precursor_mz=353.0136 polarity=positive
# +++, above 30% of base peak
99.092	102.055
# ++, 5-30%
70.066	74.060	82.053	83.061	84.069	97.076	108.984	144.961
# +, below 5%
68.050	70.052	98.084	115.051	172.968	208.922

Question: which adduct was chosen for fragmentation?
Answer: [M+H]+
Question: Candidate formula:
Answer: C12H14Cl2N2O4S
Question: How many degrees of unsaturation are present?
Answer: 6
Question: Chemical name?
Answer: 2-[4-(3,4-dichlorobenzenesulfonyl)piperazin-1-yl]acetic acid
Question: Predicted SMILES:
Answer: O=C(O)CN1CCN(S(=O)(=O)c2ccc(Cl)c(Cl)c2)CC1
Question: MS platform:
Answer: Bruker timsTOF Pro 2
Question: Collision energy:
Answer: 60 eV
Question: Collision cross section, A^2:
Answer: 178.9
